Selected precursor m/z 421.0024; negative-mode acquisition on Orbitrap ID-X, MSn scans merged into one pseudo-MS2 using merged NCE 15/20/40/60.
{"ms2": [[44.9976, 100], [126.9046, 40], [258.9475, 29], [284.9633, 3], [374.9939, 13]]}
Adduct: [M+HCOO]-
Neutral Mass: 376.0032
Formula: C11H13IN4O3
Fragments: 126.9046 I-
Smiles: Nc1ncnc2c1c(I)cn2C1CC(O)C(CO)O1
